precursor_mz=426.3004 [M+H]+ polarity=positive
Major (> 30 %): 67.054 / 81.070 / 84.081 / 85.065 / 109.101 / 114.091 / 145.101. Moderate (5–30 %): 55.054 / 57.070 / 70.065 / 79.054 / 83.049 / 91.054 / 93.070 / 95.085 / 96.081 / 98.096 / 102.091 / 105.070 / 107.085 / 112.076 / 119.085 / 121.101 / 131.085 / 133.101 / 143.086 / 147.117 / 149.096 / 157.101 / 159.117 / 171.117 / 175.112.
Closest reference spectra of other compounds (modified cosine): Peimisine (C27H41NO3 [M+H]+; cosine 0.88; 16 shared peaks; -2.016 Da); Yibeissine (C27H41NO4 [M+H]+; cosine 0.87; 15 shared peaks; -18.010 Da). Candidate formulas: C27H39NO3 (+0.3 ppm), C19H41ClFN5O2 (-0.4 ppm), C22H39F4NO2 (+3.4 ppm), C20H36FN7O2 (+3.9 ppm); 16 CHNOPSFCl formulas within 5 ppm. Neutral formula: C27H39NO3. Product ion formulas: 114.091 C6H12NO+, 109.101 C8H13+, 67.054 C5H7+. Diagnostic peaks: 84.081 = tetrahydropyridinium (piperidine type). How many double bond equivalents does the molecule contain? 9. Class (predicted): Steroidal alkaloids. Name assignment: Jervine. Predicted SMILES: CC1=C2C(=O)C3C(CC=C4CC(O)CCC43C)C2CCC12OC1CC(C)CNC1C2C. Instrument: Orbitrap ID-X. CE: 60% (normalized).
